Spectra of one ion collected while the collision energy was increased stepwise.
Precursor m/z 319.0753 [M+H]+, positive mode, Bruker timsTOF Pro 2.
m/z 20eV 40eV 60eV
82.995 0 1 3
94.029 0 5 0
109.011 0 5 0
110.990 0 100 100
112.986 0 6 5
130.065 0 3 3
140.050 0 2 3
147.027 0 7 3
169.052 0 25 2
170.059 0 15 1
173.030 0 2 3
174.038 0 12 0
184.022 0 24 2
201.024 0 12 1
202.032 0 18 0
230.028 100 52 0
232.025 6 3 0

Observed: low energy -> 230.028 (C12H8NO2S+) base peak; high energy -> 110.990 (C5H3OS+) base peak.
Interpreted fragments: 230.028 C12H8NO2S+; 202.032 C11H8NOS+; 184.022 C11H6NS+; 174.038 C10H8NS+; 110.990 C5H3OS+
What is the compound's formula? C15H14N2O4S
In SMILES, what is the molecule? COC(=O)CNC(=O)c1cccc(NC(=O)c2cccs2)c1
